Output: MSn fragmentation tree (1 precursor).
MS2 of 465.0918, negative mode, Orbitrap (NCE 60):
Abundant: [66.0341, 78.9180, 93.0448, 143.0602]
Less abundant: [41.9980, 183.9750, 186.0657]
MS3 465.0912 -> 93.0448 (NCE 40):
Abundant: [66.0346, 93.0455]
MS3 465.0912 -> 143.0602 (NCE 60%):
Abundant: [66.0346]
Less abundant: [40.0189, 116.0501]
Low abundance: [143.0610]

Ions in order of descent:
C23H22BrN4O2- -(C18H17BrN2O2)-> C5H5N2-
1. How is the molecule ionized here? [M-H]-
2. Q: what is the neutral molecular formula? C23H23BrN4O2
3. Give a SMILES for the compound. Cc1cc(Br)ccc1NC(=O)C1CCN(C(=O)c2cccn2-c2cccnc2)CC1
4. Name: N-(4-BROMO-2-METHYLPHENYL)-1-[1-(PYRIDIN-3-YL)-1H-PYRROLE-2-CARBONYL]PIPERIDINE-4-CARBOXAMIDE
